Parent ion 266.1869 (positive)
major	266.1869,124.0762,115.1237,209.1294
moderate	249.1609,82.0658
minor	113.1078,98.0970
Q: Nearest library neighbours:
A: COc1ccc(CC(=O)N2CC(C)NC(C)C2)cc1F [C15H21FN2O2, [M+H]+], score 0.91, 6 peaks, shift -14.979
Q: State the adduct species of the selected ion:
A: [M+H]+
Q: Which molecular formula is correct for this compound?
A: C14H23N3O2
Q: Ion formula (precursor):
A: C14H24N3O2+
Q: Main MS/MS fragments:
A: 249.1609 C14H21N2O2+, 209.1294 C11H17N2O2+, 124.0762 C7H10NO+, 115.1237 C6H15N2+, 113.1078 C6H13N2+, 82.0658 C5H8N+
Q: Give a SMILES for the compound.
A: Cc1noc(C)c1C(C)C(=O)N1CC(C)NC(C)C1
Q: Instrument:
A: Bruker timsTOF Pro 2
Q: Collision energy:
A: 20 eV
Q: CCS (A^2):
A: 164.0
